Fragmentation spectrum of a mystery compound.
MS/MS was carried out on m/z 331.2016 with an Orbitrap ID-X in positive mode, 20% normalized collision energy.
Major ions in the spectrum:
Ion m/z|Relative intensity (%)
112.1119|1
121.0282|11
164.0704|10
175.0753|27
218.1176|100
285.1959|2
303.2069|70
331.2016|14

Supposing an [M+H]+ ion, M works out to 331.2016 - 1.0073 = 330.1943 Da.
How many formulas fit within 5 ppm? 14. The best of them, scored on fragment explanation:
C19H26N2O3 -0.1 ppm, 100%
C10H28FN6O3P -0.4 ppm, 90%
C9H24F2N8O3 +1.2 ppm, 90%
C14H27ClN6O +2.5 ppm, 58%
C12H23FN8O2 +4.6 ppm, 55%
The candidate C19H26N2O3 wins on explained fragment intensity; error -0.1 ppm, RDBE 8.
Interpreting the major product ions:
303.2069 C18H27N2O2+, loss of carbon monoxide (CO)
218.1176 C13H16NO2+, loss of C6H11NO
175.0753 C11H11O2+, loss of C8H16N2O
164.0704 C9H10NO2+, loss of C10H17NO
121.0282 C7H5O2+, loss of C12H22N2O
Here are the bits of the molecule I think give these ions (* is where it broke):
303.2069 *NCCN(C(=O)c1ccc(OCC2CC2)cc1)C(*)CC(C)C
218.1176 *CCN(*)C(=O)c1ccc(OCC2CC2)cc1
175.0753 *C(=O)c1ccc(OCC2CC2)cc1
121.0282 *Oc1ccc(C(*)=O)cc1
The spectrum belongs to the C19H26N2O3 compound CC(C)CC1C(=O)NCCN1C(=O)c1ccc(OCC2CC2)cc1.
